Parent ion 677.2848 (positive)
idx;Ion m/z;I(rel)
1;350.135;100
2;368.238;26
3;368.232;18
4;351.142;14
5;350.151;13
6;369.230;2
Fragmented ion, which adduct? [2M+Na]+
Theoretical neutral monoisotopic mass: 327.1471
Best-fit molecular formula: C19H21NO4
State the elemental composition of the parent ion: C38H42N2NaO8+
Instrument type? Bruker timsTOF Pro 2
Energy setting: 40 eV
CCS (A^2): 254.1
